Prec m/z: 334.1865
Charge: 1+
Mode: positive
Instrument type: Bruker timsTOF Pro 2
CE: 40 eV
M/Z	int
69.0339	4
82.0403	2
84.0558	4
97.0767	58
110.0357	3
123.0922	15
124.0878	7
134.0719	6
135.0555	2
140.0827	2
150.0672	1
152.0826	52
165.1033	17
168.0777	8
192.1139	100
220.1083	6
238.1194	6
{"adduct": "[M+H]+", "neutral_mass": "333.1801", "precursor_ion": "C16H24N5O3+", "formula": "C16H23N5O3", "rdbe": "8", "smiles": "Cc1cc(C)n(C(C)CC(=O)Nc2cnn(C(C)(C)C(=O)O)c2)n1", "name": "2-{4-[3-(3,5-dimethyl-1H-pyrazol-1-yl)butanamido]-1H-pyrazol-1-yl}-2-methylpropanoic acid"}
